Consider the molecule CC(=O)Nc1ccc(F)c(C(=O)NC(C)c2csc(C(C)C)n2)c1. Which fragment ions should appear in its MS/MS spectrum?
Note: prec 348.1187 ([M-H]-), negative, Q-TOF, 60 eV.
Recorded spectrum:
- 30-100%: 82.031 90.035 110.042 132.046
- 5-30%: 136.019 152.050
- 0-5%: 151.043 152.052 201.013
Collision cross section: 189.2
